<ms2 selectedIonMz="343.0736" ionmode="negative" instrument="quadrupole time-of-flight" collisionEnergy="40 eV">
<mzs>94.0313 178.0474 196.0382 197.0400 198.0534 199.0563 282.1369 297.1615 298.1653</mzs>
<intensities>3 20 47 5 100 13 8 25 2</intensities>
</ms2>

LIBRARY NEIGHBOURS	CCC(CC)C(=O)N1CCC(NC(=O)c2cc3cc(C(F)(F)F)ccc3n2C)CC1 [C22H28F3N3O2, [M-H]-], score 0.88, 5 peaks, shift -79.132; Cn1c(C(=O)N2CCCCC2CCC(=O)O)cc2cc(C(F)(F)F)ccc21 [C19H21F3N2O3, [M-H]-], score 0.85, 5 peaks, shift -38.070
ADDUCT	[M-H]-
FORMULA	C15H15F3N2O2S
FRAGMENTS	198.0534 C10H7F3N-; 196.0382 C10H5F3N-; 178.0474 C10H6F2N-
NAME	1-methyl-N-(1-oxo-1lambda4-thiolan-3-yl)-5-(trifluoromethyl)-1H-indole-2-carboxamide
SMILES	Cn1c(C(=O)NC2CCS(=O)C2)cc2cc(C(F)(F)F)ccc21
